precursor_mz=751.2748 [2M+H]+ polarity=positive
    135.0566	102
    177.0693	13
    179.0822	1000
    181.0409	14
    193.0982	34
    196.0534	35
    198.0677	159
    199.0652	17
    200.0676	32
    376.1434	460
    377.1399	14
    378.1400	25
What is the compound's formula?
C19H22ClN3O3
What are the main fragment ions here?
198.0677 C10H13ClNO+; 196.0534 C10H11ClNO+; 179.0822 C9H11N2O2+
Connectivity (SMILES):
COc1cc2c(cc1Cl)CN(C(=O)c1n[nH]c3c1CC(C)OC3C)CC2
Instrument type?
Bruker timsTOF Pro 2
Which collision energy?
60 eV
Collision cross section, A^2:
278.6
